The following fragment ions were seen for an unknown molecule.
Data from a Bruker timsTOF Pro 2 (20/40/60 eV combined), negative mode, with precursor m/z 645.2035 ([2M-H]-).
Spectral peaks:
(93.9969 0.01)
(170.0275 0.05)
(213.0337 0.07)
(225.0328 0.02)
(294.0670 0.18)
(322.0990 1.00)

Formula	C13H17N5O3S
Smiles	CCn1cnnc1CNC(=O)c1cccc(S(=O)(=O)NC)c1
